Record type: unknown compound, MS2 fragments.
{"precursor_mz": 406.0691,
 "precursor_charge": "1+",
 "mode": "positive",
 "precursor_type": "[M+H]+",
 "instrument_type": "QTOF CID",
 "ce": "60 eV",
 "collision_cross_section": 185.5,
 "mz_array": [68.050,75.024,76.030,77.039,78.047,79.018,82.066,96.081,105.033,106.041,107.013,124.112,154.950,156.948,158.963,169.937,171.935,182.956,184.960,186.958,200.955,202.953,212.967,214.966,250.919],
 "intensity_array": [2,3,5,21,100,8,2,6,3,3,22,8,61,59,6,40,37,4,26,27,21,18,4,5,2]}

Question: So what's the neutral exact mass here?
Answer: 405.0609
Question: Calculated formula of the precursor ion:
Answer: C16H25BrNO4S+
Question: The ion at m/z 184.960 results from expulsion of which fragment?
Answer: C9H19NO3S
Question: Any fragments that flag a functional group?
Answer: 77.039 = phenyl
Question: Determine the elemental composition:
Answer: C16H24BrNO4S
Question: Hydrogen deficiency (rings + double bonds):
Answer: 5
Question: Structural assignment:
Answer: COc1ccc(S(=O)(=O)N2CCC(C(C)(C)C)C(O)C2)cc1Br
Question: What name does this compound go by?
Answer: 1-(3-bromo-4-methoxybenzenesulfonyl)-4-tert-butylpiperidin-3-ol
